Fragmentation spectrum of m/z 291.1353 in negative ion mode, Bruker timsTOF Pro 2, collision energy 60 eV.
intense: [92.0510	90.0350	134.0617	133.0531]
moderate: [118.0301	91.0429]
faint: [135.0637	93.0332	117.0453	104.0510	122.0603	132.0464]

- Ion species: [M-H]-
- Formula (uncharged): C15H20N2O4
- Substructures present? ester; amide; benzene ring
- Compound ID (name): (tert-butylcarbamoyl)methyl 3-acetamidobenzoate
- Canonical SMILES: CC(=O)Nc1cccc(C(=O)OCC(=O)NC(C)(C)C)c1
